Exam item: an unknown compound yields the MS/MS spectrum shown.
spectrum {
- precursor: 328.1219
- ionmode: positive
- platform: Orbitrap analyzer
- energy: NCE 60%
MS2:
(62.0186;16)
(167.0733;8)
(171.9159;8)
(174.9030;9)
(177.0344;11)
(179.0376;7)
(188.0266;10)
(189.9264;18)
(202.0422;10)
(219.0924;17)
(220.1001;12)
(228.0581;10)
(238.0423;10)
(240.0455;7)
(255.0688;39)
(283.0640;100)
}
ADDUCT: [M+H]+
FORMULA: C18H18ClN3O
SMILES: CCNCc1cc(Nc2ccnc3cc(Cl)ccc23)ccc1O
NAME: desethylamodiaquine
